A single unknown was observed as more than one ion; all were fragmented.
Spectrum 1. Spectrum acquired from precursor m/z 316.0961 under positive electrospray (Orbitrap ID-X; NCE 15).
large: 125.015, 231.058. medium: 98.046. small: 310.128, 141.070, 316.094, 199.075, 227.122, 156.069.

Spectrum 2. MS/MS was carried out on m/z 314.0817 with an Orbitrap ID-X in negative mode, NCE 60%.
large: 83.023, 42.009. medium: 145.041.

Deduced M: 315.0888 from 316.0961 as [M+H]+, 315.0890 from 314.0817 as [M-H]-.
FORMULA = C15H14ClN5O
FRAGMENTS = from the [M-H]- precursor, 83.023 CHN5-
SMILES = Clc1ccc(COc2ccc(CNc3nn[nH]n3)cc2)cc1
